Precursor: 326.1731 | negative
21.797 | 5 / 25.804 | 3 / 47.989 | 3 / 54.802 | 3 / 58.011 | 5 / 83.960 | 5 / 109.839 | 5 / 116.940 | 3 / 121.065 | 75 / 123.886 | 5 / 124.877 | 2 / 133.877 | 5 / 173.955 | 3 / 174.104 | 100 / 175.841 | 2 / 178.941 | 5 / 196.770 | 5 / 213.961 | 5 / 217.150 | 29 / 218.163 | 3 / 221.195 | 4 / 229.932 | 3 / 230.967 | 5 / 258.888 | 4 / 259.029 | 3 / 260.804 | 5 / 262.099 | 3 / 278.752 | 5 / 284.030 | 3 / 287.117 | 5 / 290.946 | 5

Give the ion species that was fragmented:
[M-H]-
Enter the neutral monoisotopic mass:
327.1808
Determine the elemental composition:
C16H21N7O
SMILES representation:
O=C(Cn1cncn1)N1CC(c2nc(C3CC3)n[nH]2)C(C2CC2)C1
MS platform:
Bruker timsTOF Pro 2
Collision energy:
60 eV
CCS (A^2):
192.3
